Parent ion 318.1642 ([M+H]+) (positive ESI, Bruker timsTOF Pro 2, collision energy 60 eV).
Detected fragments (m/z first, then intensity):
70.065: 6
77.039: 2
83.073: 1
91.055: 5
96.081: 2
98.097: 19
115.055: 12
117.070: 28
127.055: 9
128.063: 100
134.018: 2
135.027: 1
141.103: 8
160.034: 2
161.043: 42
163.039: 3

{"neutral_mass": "317.1562", "formula": "C17H23N3OS", "groups": "tertiary amine; urea; benzene ring; piperidine; thiophene", "smiles": "CC(NC(=O)NC1CCN(C)CC1)c1csc2ccccc12"}
